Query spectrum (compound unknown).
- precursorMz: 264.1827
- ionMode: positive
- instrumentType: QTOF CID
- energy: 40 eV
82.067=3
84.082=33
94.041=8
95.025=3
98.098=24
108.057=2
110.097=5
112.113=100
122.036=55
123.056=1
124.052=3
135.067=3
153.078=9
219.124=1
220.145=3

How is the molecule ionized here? [M+H]+. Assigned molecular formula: C13H21N5O. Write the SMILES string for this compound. CCN1CCCC1CN(C)C(=O)c1cncnc1N.
